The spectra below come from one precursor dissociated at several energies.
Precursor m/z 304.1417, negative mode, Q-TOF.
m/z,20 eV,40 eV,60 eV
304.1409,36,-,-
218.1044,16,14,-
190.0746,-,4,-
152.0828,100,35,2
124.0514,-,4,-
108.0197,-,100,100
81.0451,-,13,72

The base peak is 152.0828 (C7H10N3O-) when the collision energy is low and 108.0197 (C4H2N3O-) when it is high.
{"adduct": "[M-H]-", "fragments": "218.1044 C10H12N5O-; 152.0828 C7H10N3O-; 108.0197 C4H2N3O-; 81.0451 C4H5N2-", "formula": "C14H19N5O3", "smiles": "n1c(C)cc(C(=O)Nc2ccn(C(C)(C)C(=O)O)n2)n1CC"}
